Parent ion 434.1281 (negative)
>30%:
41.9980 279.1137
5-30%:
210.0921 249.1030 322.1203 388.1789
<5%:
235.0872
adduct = [M-H]-
formula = C24H22ClN3O3
diagnostic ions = 41.9980 = cyanate
smiles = Cc1ccc(C(=O)Nc2ccc(C(=O)NCCNC(=O)c3ccccc3Cl)cc2)cc1
instrument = Orbitrap ID-X
collision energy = NCE 45%
